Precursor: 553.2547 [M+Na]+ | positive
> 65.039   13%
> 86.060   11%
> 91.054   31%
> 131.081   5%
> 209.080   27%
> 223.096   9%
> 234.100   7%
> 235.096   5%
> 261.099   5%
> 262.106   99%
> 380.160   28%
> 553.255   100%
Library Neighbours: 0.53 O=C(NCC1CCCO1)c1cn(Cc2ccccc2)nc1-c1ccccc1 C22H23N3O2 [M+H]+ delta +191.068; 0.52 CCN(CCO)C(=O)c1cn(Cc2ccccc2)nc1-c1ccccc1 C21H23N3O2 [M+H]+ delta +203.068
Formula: C30H30N10
Precursor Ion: C30H30N10Na+
Diagnostic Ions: 91.054 = benzyl/tropylium
Smiles: c1ccc(Cn2cc(CN(Cc3cn(Cc4ccccc4)nn3)Cc3cn(Cc4ccccc4)nn3)nn2)cc1
Instrument: Orbitrap ID-X, MSn scans merged into one pseudo-MS2
Collision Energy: merged NCE 20/40/60
